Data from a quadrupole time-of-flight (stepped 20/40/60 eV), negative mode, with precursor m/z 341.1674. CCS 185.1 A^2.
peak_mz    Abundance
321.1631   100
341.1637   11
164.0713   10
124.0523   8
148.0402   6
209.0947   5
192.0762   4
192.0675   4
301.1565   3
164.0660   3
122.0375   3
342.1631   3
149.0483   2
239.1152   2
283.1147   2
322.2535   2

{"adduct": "[M-H]-", "formula": "C17H24F2N2O3", "fragments": "321.1631 C17H22FN2O3-, 164.0713 C9H10NO2-, 124.0523 C7H8O2-", "name": "1-[(4,4-difluorocyclohexyl)methyl]-3-[(3,4-dimethoxyphenyl)methyl]urea", "smiles": "O=C(NCc1ccc(OC)c(OC)c1)NCC1CCC(F)(F)CC1"}
